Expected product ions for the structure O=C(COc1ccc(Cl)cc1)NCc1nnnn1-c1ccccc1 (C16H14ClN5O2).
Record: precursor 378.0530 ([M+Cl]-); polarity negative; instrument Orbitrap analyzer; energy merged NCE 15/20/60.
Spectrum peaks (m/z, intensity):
m/z: 342.076; Int: 100 C16H13ClN5O2- | m/z: 126.995; Int: 54 C6H4ClO- | m/z: 117.045; Int: 49 | m/z: 299.058; Int: 22 | m/z: 378.055; Int: 11 | m/z: 42.009; Int: 8 | m/z: 150.055; Int: 6
